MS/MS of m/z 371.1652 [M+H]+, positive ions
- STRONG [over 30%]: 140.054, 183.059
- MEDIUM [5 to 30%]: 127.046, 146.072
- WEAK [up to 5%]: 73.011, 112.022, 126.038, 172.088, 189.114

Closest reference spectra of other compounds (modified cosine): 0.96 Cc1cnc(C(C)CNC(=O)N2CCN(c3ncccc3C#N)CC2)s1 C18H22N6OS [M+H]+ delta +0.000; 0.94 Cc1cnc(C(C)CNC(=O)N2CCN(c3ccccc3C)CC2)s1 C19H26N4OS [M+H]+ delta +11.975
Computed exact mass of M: 370.1576
Formula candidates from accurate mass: C18H22N6OS (+0.9 ppm), C23H19FN4 (-3.9 ppm), C15H23ClF4N4 (+8.6 ppm), C23H21F3O (+9.4 ppm); 83 CHNOPSFCl formulas within 10 ppm
Formula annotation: C18H22N6OS
What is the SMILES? Cc1cnc(C(C)CNC(=O)N2CCN(c3ccc(C#N)cn3)CC2)s1
MS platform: Bruker timsTOF Pro 2
Energy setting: 40 eV
CCS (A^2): 181.8
